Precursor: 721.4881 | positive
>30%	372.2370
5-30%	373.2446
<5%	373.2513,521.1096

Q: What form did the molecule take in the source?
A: [2M+Na]+
Q: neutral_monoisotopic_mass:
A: 349.2478
Q: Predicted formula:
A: C18H31N5O2
Q: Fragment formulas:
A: 372.2370 C18H31N5NaO2+
Q: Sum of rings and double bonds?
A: 6
Q: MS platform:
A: Bruker timsTOF Pro 2
Q: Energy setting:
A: 20 eV
Q: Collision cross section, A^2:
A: 271.4
